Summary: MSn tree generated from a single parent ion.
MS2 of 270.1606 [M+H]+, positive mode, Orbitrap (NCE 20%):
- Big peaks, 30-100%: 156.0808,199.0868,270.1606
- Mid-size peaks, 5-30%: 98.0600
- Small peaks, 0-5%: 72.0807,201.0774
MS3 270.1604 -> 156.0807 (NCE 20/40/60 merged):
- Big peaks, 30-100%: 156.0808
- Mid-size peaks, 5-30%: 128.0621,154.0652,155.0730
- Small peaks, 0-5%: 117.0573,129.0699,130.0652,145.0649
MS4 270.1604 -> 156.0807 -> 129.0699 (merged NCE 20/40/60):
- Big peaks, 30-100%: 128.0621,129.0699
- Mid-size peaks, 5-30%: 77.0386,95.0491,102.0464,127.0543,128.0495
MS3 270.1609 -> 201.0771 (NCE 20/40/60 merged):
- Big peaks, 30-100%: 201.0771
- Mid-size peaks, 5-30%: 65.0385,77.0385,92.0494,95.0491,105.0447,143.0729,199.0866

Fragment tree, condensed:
C16H20N3O+ -(C5H10N2O)-> C11H10N+ -(CHN)-> C10H9+
MolecularFormula: C16H19N3O
Candidate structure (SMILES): C(=O)(NCCc1ccc2ncccc2c1)N1CCCC1
